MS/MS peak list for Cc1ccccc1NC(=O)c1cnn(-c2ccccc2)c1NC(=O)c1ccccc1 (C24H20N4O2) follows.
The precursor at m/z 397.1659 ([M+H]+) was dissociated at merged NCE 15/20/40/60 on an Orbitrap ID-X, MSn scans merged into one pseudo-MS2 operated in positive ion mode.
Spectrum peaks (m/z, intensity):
- >30%: 105.033 / 290.093
- 5-30%: 51.023 / 77.038 / 95.049
- <5%: 53.039 / 108.080
